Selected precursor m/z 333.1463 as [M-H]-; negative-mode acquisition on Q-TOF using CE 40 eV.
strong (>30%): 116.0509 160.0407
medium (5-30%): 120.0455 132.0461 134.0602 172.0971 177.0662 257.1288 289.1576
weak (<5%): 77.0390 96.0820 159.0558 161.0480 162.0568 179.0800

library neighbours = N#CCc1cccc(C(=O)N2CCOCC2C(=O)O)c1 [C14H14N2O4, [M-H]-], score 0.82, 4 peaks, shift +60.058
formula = C17H22N2O5
precursor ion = C17H21N2O5-
fragments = 257.1288 C15H17N2O2-, 177.0662 C9H9N2O2-, 160.0407 C9H6NO2-, 120.0455 C7H6NO-, 116.0509 C8H6N-
groups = carboxylic acid, amide, methoxy, benzene ring, piperidine
smiles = COCC1(C(=O)O)CCCN(C(=O)CNC(=O)c2ccccc2)C1
